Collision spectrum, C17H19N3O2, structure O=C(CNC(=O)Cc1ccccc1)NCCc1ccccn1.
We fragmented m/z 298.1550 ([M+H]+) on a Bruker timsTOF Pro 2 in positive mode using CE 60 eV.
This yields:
ABUNDANT, >30% at m/z 106.066 [C7H8N+]	91.055 [C7H7+].
LESS ABUNDANT, 5-30% at m/z 94.066 [C6H8N+]	78.034 [C5H4N+].
LOW ABUNDANCE, <5% at m/z 93.057 [C6H7N+]	77.039 [C6H5+]	65.039.
